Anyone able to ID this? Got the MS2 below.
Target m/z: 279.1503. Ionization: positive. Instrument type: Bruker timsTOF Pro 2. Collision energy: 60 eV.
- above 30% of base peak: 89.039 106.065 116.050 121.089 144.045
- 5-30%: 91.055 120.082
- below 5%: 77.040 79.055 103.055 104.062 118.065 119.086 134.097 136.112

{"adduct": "[M+H]+", "neutral_mass": "278.1419", "precursor_ion": "C18H19N2O+", "fragments": "144.045 C9H6NO+, 121.089 C8H11N+, 116.050 C8H6N+", "formula": "C18H18N2O", "rdbe": "11", "smiles": "Cc1cc(C)c(NC(=O)c2c[nH]c3ccccc23)c(C)c1"}
